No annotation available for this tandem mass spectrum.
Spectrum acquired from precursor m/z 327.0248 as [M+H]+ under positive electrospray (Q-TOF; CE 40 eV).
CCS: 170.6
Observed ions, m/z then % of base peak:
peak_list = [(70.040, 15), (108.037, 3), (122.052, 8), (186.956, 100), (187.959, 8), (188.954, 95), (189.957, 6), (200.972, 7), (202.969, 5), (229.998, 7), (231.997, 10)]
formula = C12H12BrFN4O
smiles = CC(C(=O)NCc1cc(Br)ccc1F)n1cncn1
name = N-[(5-bromo-2-fluorophenyl)methyl]-2-(1H-1,2,4-triazol-1-yl)propanamide
